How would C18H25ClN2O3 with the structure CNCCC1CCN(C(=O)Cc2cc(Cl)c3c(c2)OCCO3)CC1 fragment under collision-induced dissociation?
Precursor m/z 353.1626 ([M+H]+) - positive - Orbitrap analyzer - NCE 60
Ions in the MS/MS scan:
**major (30-100%)** 112.1118, 183.0207
**moderate (5-30%)** 155.0256
**minor (0-5%)** 157.0049, 91.0540, 126.1275
